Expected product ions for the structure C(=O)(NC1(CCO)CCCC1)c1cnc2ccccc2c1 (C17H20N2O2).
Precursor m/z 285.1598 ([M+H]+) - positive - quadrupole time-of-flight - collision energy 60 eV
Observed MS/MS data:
mass	relative abundance
173.0717	0.19
155.0615	0.03
146.0608	0.12
130.0659	0.60
128.0500	1.00
103.0549	0.11
101.0394	0.11
77.0397	0.07
